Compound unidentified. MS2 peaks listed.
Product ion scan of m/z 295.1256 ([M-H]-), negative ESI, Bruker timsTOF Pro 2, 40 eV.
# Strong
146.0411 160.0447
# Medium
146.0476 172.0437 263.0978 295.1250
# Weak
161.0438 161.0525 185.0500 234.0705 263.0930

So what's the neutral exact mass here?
296.1325
Precursor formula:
C18H16FN2O-
Base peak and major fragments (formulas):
263.0978 C17H12FN2-; 161.0525 C9H6FN2-; 160.0447 C9H5FN2-; 146.0411 C9H5FN-
What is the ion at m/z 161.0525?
C9H6FN2-
NEUTRAL_LOSSES:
CH4O (methanol) to 263.0978
Based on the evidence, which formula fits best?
C18H17FN2O
RDBE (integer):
11
Functional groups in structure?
methoxy; aniline nitrogen; benzene ring; pyridine; aryl fluoride
Elucidated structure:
n1ccc(NCc2cccc(COC)c2)c2cccc(F)c12
Best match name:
8-fluoro-N-{[3-(methoxymethyl)phenyl]methyl}quinolin-4-amine
